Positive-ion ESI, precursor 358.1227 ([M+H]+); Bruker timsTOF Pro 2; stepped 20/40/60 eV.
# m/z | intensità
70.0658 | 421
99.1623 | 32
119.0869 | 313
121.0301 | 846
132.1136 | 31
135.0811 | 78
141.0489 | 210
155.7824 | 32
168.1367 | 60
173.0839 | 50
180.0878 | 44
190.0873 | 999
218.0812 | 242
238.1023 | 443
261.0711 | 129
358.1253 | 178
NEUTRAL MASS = 357.1147
FORMULA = C18H19N3O3S
FRAGMENTS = 238.1023 C11H16N3OS+; 218.0812 C12H12NO3+; 190.0873 C11H12NO2+; 173.0839 C11H11NO+; 141.0489 C6H9N2S+; 121.0301 C7H5O2+; 70.0658 C4H8N+
DIAGNOSTIC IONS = 70.0658 = pyrrolinium (proline/pyrrolidine immonium)
NAME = N-(4-cyclopropyl-1,3-thiazol-2-yl)-1-(2-hydroxybenzoyl)pyrrolidine-2-carboxamide
SMILES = O=C(Nc1nc(C2CC2)cs1)C1CCCN1C(=O)c1ccccc1O
